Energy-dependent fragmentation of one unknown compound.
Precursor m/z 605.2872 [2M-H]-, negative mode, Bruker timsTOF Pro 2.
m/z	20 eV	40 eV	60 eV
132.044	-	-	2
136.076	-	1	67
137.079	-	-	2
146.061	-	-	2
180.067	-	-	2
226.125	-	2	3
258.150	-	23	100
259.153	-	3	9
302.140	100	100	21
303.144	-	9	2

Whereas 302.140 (C17H20NO4-) is the most intense fragment under gentle conditions, 258.150 (C16H20NO2-) prevails under harsh ones.
fragments: 302.140 C17H20NO4-; 258.150 C16H20NO2-; 136.076 C8H10NO-
formula: C17H21NO4
smiles: O(C)Cc1cc(NC(=O)CC2=CCCCC2)cc(C(=O)O)c1
